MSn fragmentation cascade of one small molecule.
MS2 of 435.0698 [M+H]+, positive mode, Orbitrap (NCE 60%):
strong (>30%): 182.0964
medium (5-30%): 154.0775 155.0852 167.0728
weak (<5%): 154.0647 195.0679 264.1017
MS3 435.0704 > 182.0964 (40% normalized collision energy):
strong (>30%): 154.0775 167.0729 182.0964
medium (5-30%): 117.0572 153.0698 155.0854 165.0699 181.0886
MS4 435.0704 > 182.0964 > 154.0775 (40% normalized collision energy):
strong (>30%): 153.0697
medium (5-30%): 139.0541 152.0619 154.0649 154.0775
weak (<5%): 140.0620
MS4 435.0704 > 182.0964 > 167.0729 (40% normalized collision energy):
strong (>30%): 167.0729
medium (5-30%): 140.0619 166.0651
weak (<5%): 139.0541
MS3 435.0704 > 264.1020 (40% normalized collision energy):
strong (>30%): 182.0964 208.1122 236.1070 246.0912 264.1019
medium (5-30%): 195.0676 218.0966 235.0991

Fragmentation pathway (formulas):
C23H20BrN2O2+ -(C10H8BrNO2)-> C13H12N+ -(CH2N)-> C12H10+
C23H20BrN2O2+ -(C10H8BrNO2)-> C13H12N+ -(CH3)-> C12H9N+
C23H20BrN2O2+ -(C6H6BrN)-> C17H14NO2+
formula	C23H19BrN2O2
smiles	O=C(Nc1ccccc1Br)C1CC(=O)N(c2ccc3c4c(cccc24)CC3)C1
